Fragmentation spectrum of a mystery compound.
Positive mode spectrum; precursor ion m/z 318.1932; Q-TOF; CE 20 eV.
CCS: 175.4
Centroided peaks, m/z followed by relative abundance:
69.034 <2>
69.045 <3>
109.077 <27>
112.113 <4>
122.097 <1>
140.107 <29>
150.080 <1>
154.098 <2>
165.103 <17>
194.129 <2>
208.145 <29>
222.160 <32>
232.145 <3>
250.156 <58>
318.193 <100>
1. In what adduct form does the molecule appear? [M+H]+
2. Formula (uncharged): C16H23N5O2
3. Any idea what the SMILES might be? n1(C(C)(C)C(=O)NC(c2nc(C3CC3)no2)C(C)C)cccn1
4. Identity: N-[1-(3-cyclopropyl-1,2,4-oxadiazol-5-yl)-2-methylpropyl]-2-methyl-2-(1H-pyrazol-1-yl)propanamide
